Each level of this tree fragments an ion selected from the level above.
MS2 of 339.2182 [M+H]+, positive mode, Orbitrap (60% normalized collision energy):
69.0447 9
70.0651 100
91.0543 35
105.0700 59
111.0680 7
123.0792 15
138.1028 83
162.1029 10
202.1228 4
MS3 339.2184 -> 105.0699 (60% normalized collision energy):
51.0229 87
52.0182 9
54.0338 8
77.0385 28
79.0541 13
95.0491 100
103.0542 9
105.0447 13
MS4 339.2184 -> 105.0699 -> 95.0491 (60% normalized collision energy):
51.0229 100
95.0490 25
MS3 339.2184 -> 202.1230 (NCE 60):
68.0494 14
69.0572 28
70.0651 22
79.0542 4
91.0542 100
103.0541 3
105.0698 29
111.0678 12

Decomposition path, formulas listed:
C20H27N4O+ -(C12H18N4O)-> C8H9+
C20H27N4O+ -(C7H11N3)-> C13H16NO+
Q: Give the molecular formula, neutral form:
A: C20H26N4O
Q: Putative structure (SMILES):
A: CC(C)c1nccc(NC2CCN(C(=O)CCc3ccccc3)C2)n1
